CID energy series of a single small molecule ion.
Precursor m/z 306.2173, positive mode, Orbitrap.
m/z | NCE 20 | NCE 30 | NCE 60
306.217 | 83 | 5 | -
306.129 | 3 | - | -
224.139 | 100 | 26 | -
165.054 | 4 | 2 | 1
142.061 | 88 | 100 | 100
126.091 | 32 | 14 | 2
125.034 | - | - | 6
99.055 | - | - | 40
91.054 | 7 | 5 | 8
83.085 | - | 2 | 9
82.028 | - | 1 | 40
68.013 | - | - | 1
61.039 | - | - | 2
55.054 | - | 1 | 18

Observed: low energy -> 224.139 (C11H18N3O2+) base peak; high energy -> 142.061 (C5H8N3O2+) base peak.
{"adduct": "[M+H]+", "fragments": "224.139 C11H18N3O2+; 142.061 C5H8N3O2+; 55.054 C4H7+", "formula": "C17H27N3O2", "smiles": "CNc1cc(=O)n(C2CCCCC2)c(=O)n1C1CCCCC1"}
